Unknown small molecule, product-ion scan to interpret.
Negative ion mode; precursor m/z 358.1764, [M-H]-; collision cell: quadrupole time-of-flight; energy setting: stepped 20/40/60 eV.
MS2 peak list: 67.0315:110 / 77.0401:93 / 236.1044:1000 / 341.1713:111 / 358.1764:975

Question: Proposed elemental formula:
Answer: C19H25N3O4
Question: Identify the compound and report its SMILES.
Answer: COc1ccc(COCC(=O)NC2CC(Cn3cccn3)CC2O)cc1
